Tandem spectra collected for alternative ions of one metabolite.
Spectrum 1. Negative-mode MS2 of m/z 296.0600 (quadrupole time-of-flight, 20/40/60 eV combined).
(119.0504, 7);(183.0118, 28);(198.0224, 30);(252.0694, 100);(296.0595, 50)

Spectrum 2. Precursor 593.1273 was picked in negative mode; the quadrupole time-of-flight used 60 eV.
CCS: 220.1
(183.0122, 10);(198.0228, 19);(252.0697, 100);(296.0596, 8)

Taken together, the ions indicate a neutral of 297.0673 from 296.0600 as [M-H]-; 297.0673 from 593.1273 as [2M-H]-.
1. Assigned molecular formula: C13H15NO5S
2. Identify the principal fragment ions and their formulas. from the [M-H]- precursor, 252.0694 C12H14NO3S-; 198.0224 C8H8NO3S-; 183.0118 C8H7O3S-; 119.0504 C8H7O-
3. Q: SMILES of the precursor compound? O=C(O)C1CCN(S(=O)(=O)c2ccc3c(c2)CCO3)C1
